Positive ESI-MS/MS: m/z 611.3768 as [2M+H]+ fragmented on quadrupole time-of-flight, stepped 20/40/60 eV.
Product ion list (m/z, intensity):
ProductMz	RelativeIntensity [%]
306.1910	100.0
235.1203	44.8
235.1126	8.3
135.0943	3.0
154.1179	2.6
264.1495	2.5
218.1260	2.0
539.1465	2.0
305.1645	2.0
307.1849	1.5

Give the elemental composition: C15H23N5O2. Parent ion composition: C30H47N10O4+. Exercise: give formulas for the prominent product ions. 306.1910 C15H24N5O2+, 235.1203 C11H15N4O2+. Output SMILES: CC(C)N1CC(C(=O)Nc2ccn(C3CCNC3)n2)CC1=O.
